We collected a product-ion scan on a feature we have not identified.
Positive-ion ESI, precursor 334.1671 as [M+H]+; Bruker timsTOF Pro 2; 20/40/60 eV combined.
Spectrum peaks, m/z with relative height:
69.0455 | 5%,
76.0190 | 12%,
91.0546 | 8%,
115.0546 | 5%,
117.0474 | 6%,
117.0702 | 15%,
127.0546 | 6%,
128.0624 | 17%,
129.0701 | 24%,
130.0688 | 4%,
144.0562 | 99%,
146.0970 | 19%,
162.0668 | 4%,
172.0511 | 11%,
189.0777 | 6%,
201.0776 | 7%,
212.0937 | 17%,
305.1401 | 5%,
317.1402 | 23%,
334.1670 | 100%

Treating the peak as [M+H]+ leaves a neutral of 334.1671 - 1.0073 = 333.1598 Da.
Tolerance 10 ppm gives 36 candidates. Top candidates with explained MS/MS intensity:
C16H20FN5O2 -0.8 ppm, 81%
C17H24N3O2P -2.4 ppm, 75%
C19H19N5O +2.6 ppm, 91%
C16H23N5OS -7.5 ppm, 83%
Preferred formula C19H19N5O -- +2.6 ppm, RDBE 13, strongest fragment support.
Fragment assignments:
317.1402 C19H17N4O+, loss of ammonia (H3N)
212.0937 C11H10N5+, loss of C8H10O
172.0511 C9H6N3O+, loss of C10H14N2
146.0970 C10H12N+, loss of C9H8N4O
144.0562 C8H6N3+, loss of C11H14N2O
129.0701 C10H9+, loss of C9H11N5O
128.0624 C10H8+, loss of C9H12N5O
117.0702 C9H9+, loss of C10H11N5O
76.0190 C5H2N+, loss of C14H18N4O
This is (3S,4R)-4-phenyl-1-[4-(1H-pyrazol-1-yl)pyridine-2-carbonyl]pyrrolidin-3-amine (C19H19N5O): NC1CN(C(=O)c2cc(-n3cccn3)ccn2)CC1c1ccccc1
